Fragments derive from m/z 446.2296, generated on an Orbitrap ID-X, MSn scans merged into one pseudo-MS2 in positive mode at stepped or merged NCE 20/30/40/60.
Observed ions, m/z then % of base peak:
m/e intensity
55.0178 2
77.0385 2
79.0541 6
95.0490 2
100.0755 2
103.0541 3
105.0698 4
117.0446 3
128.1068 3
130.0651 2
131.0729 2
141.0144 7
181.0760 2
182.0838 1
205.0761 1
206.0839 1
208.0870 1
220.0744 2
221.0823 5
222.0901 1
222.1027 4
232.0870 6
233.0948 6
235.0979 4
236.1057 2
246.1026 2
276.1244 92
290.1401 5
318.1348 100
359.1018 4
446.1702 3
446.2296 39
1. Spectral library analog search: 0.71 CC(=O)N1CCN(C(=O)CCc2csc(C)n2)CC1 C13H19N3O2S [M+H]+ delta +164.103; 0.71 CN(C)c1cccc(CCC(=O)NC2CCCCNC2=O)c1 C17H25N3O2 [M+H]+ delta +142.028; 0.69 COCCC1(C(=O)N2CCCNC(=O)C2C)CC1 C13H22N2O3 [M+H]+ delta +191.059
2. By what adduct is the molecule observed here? [M+H]+
3. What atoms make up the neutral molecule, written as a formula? C24H27N7O2
4. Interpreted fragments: 318.1348 C18H16N5O+, 290.1401 C17H16N5+, 276.1244 C16H14N5+, 105.0698 C8H9+, 79.0541 C6H7+
5. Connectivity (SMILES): Cc1ccc(C)c(-c2cc3c4nnc(CCC(=O)N5CCC(C(N)=O)CC5)n4ccn3n2)c1
